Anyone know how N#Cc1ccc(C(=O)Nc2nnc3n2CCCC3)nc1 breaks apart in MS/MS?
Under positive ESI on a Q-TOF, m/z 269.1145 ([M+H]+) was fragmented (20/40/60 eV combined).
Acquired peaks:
strong (>30%): 165.0776 [C7H9N4O+] 269.1152 [C13H13N6O+]
medium (5-30%): 103.0293 [C6H3N2+] 105.0450 [C6H5N2+] 123.0304 [C4H3N4O+] 124.0380 [C4H4N4O+] 137.0461 [C5H5N4O+]
weak (<5%): 69.0086 76.0184 [C5H2N+]
Collision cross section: 163.1
